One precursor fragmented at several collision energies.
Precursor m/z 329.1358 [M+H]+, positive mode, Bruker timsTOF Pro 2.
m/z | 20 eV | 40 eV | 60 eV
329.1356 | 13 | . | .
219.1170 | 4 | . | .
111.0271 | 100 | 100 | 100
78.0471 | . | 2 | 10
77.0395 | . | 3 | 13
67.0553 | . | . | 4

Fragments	111.0271 C6H7S+; 78.0471 C6H6+; 77.0395 C6H5+
Formula	C15H24N2O2S2
Smiles	Cc1ccc(CN2CCC(N3CCS(=O)(=O)CC3)CC2)s1
